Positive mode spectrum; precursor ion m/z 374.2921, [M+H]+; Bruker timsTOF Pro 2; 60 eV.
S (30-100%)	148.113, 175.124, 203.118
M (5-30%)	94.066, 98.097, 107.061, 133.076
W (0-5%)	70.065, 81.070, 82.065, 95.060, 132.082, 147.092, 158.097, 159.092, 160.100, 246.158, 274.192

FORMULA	C21H35N5O
SMILES	CC1CCCN(c2cc(C(=O)NC(C)CCN3CCN(C)CC3)ccn2)C1
